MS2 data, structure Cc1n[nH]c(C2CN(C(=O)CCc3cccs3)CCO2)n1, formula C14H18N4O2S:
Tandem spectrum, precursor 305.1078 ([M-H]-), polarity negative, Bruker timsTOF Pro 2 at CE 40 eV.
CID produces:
peak_mz I ion
167.094 100 C7H11N4O-
137.083 31 C6H9N4-
96.057 11 C4H6N3-
108.057 9 C5H6N3-
95.050 6 C6H7O-
121.051 6 C5H5N4-
122.059 2
CCS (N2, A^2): 172.0
